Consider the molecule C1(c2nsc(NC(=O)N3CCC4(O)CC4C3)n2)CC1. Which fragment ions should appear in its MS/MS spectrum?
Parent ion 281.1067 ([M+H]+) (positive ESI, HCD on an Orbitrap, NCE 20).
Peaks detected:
strong (>30%): 114.0913 [C6H12NO+] 142.0434 [C5H8N3S+] 168.0227 [C6H6N3OS+] 281.1069 [C12H17N4O2S+]
medium (5-30%): 85.0647 [C5H9O+] 98.0237 197.0492 [C7H9N4OS+]
weak (<5%): 69.0334 [C4H5O+] 185.0493 [C6H9N4OS+] 214.0645
